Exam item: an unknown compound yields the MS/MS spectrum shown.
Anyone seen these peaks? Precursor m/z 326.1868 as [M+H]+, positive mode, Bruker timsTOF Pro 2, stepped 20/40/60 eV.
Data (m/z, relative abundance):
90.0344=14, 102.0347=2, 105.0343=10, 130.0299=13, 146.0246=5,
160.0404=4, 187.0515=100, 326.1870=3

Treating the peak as [M+H]+ leaves a neutral of 326.1868 - 1.0073 = 325.1795 Da.
Mass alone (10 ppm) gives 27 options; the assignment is C19H23N3O2, error +1.5 ppm, RDBE 10.
Which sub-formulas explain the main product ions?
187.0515 C10H7N2O2+, loss of C9H17N
130.0299 C8H4NO+, loss of C11H20N2O
105.0343 C7H5O+, loss of C12H19N3O; benzoyl
90.0344 C6H4N+, loss of C13H20N2O2
Which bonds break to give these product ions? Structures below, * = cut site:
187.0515 *C(=O)c1ccccc1-c1nnc(C)o1
105.0343 *C(=O)c1ccccc1*
Identified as Cc1nnc(-c2ccccc2C(=O)NC2CC2C2CCCCC2)o1 (molecular formula C19H23N3O2).
